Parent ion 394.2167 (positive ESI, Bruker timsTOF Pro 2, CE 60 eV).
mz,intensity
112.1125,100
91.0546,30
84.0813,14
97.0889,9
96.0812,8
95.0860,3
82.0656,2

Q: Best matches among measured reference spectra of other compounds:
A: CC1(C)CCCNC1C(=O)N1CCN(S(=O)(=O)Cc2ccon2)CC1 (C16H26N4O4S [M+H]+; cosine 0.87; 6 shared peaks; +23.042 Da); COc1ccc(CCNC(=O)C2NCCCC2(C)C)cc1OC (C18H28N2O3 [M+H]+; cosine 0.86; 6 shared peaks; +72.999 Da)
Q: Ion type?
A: [M+H]+
Q: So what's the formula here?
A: C20H31N3O3S
Q: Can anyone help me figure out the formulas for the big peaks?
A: 112.1125 C7H14N+, 97.0889 C6H11N+, 96.0812 C6H10N+, 91.0546 C7H7+, 84.0813 C5H10N+
Q: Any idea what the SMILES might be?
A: CC1(C)CCCNC1C(=O)NC1CCN(S(=O)(=O)Cc2ccccc2)CC1
